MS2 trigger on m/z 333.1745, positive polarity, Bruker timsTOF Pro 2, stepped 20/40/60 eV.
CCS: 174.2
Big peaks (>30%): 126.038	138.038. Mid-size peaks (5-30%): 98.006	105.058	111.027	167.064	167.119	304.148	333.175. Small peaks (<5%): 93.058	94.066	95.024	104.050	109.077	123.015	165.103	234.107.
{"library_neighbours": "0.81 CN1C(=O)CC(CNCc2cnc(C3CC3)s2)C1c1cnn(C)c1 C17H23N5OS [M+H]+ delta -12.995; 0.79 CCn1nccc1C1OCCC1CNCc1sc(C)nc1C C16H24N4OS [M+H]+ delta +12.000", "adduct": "[M+H]+", "formula": "C17H24N4OS", "fragments": "304.148 C16H22N3OS+, 167.119 C9H15N2O+, 138.038 C7H8NS+, 126.038 C6H8NS+, 98.006 C4H4NS+", "smiles": "CCn1nccc1C1OCCC1CNCc1cnc(C2CC2)s1"}
